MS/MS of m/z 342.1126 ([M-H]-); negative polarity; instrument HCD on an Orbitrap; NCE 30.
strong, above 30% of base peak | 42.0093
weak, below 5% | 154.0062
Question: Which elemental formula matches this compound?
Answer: C17H18ClN5O
Question: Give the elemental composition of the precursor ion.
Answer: C17H17ClN5O-
Question: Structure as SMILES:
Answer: c1c(Cl)ccc(OCc2ccccc2)c1CNc1nnnn1CC
